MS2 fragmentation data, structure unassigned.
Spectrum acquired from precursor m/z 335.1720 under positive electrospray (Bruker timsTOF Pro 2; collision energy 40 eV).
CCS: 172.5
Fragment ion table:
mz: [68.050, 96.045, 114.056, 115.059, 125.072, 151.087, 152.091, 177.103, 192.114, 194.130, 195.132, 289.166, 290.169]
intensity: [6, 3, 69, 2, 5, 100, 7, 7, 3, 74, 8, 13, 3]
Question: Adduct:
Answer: [M+H]+
Question: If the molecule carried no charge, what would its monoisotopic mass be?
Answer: 334.1641
Question: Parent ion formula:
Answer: C16H23N4O4+
Question: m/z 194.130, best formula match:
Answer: C10H16N3O+
Question: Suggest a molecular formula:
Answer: C16H22N4O4
Question: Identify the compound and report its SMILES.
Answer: COc1ccnc(N2CCN(C(=O)C3CCC(C(=O)O)N3)CC2)c1
